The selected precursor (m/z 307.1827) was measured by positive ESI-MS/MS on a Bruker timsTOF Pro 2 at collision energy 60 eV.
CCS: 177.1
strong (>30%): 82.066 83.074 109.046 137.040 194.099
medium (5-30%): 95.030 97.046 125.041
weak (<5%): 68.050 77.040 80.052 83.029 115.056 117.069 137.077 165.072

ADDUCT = [M+H]+
FORMULA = C17H23FN2O2
SMILES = O=C(CN1CCC(Oc2cccc(F)c2)C1)N1CCCCC1
